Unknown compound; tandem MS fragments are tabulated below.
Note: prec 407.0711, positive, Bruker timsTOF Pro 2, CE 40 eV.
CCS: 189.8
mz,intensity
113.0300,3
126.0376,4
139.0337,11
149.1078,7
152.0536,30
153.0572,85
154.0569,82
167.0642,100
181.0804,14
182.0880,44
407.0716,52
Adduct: [M+H]+
Formula: C16H17F3N2O3S2
Smiles: Cc1nc2c(s1)C(N(C)S(=O)(=O)c1ccc(OC(F)F)c(F)c1)CCC2
